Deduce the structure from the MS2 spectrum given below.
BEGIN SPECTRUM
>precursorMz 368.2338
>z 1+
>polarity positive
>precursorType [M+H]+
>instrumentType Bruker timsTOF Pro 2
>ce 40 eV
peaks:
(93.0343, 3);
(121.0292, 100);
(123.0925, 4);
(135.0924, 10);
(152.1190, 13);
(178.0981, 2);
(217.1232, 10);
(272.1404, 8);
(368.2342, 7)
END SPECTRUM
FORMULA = C22H29N3O2
NAME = 4-{1-[4-(cyclohexylmethoxy)benzoyl]pyrrolidin-3-yl}-1-methyl-1H-pyrazole
SMILES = Cn1cc(C2CCN(C(=O)c3ccc(OCC4CCCCC4)cc3)C2)cn1
